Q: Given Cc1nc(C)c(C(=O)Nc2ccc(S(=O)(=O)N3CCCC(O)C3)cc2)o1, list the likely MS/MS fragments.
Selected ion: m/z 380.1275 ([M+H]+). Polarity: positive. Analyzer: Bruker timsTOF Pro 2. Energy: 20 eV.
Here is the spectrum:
380.1279 29
362.1173 60
308.0696 4
279.0433 100
231.0770 6
217.0975 5
215.0815 20
124.0393 4
84.0813 15
Collision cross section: 195.4
